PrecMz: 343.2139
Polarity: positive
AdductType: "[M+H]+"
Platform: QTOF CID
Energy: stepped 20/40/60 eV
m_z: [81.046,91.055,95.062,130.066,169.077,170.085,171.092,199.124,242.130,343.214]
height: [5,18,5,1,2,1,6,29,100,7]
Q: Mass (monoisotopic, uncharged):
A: 342.2056
Q: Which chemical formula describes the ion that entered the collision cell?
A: C19H27N4O2+
Q: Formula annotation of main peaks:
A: 242.130 C14H16N3O+, 199.124 C13H15N2+, 91.055 C7H7+
Q: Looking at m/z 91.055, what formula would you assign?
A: C7H7+
Q: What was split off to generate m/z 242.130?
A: C5H11NO
Q: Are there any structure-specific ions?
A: 91.055 = benzyl/tropylium
Q: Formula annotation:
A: C19H26N4O2
Q: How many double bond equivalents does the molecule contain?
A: 9
Q: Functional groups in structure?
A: urea; benzene ring; morpholine; imidazole
Q: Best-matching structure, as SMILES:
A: CC1COCCN1C(=O)NCc1nccn1CCCc1ccccc1
Q: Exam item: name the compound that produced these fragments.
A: 3-methyl-N-{[1-(3-phenylpropyl)-1H-imidazol-2-yl]methyl}morpholine-4-carboxamide
